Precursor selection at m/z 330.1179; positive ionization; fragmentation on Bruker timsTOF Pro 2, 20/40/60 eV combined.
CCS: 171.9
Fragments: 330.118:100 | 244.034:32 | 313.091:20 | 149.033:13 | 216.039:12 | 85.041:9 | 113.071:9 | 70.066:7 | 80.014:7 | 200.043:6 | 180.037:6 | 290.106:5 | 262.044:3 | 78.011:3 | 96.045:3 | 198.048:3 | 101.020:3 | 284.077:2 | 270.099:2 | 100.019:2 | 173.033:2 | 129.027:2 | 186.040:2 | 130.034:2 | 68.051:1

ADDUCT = [M+H]+
NEUTRAL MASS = 329.1100
PRECURSOR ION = C13H15F3N5O2+
NEUTRAL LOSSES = H3N (ammonia) to 313.091
FORMULA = C13H14F3N5O2
RDBE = 8
SMILES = NC1CCN(C(=O)c2cc(Cn3ccc(C(F)(F)F)n3)on2)C1
